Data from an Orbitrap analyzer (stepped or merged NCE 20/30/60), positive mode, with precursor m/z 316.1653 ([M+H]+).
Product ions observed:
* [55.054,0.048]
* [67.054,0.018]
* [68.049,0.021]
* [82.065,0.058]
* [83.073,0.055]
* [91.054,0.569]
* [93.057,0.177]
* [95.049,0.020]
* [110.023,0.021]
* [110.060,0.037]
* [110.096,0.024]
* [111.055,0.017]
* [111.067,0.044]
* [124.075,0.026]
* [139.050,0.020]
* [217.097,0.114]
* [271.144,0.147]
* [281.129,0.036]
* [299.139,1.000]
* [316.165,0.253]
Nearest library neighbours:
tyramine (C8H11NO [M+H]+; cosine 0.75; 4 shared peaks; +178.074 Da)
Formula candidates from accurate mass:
C17H21N3O3 (-0.9 ppm), C10H27ClN5O2P (-3.4 ppm), C12H24F3N3OS (-3.8 ppm); 17 CHNOPSFCl formulas within 5 ppm
Suggest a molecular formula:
C17H21N3O3
Identify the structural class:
Organic acids and derivatives > Carboxylic acids and derivatives > Amino acids, peptides, and analogues
Deduced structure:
NC(=O)C1CCN(C2CC(=O)N(Cc3ccccc3)C2=O)CC1
